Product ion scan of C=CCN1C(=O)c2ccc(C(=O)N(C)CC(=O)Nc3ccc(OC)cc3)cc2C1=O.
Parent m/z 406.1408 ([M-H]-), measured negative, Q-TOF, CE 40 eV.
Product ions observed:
186.057 100 [C11H8NO2-] / 134.025 65 [C7H4NO2-] / 242.070 60 / 201.030 33 [C10H5N2O3-] / 145.017 20 [C8H3NO2-] / 204.054 20 [C10H8N2O3-] / 255.078 12 [C14H11N2O3-] / 257.091 7 [C14H13N2O3-] / 106.030 5 [C6H4NO-] / 200.071 4 [C12H10NO2-] / 107.038 4 [C6H5NO-] / 243.040 3 [C12H7N2O4-] / 159.033 3 [C9H5NO2-] / 78.034 2 [C5H4N-] / 268.048 2
